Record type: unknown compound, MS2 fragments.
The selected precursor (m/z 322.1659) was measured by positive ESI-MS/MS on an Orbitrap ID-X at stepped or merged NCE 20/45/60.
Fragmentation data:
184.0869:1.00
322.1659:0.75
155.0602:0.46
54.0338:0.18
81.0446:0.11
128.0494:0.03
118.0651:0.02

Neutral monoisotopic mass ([M+H]+): 322.1659 - 1.0073 = 321.1586 Da
Within 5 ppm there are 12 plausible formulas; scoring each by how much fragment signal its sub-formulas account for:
C10H23N7O3S +1.0 ppm, 72%
C18H19N5O -1.0 ppm, 100%
C15H20FN5O2 -4.6 ppm, 100%
Tied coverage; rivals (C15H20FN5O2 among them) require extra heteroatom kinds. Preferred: C18H19N5O, -1.0 ppm, RDBE 12.
Fragment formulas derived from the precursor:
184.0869 C11H10N3+, loss of C7H10N2O
155.0602 C10H7N2+, loss of C8H13N3O
81.0446 C4H5N2+, loss of C14H15N3O
54.0338 C3H4N+, loss of C15H16N4O
In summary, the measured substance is COC1(c2ccnn2C)CN(c2ccnc(-c3ccccc3)n2)C1, of composition C18H19N5O.
